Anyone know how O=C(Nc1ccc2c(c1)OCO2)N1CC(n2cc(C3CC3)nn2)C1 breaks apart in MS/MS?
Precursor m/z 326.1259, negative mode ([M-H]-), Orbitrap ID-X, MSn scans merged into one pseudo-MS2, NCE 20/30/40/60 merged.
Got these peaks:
#peak_mz|height|Ion
41.014|312|CHN2-
41.998|24|CNO-
66.035|79|C4H4N-
76.019|34|C5H2N-
81.046|62|C4H5N2-
108.057|999|C5H6N3-
132.009|34|C7H2NO2-
191.046|21|C9H7N2O3-
326.126|280|C16H16N5O3-
